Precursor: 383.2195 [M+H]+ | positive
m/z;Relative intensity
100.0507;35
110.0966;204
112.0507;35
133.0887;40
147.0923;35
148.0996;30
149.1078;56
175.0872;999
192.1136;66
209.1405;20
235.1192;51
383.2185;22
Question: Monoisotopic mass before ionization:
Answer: 382.2117
Question: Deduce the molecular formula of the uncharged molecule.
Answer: C20H26N6O2
Question: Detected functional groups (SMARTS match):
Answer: urea, pyridine, pyrrolidine
Question: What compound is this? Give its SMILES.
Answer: Cn1c(C2C(C3CC3)CCN2C(=O)NCc2ccnc(C3CC3)c2)n[nH]c1=O
Question: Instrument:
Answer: Bruker timsTOF Pro 2
Question: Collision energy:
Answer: 40 eV
Question: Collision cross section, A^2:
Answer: 187.0
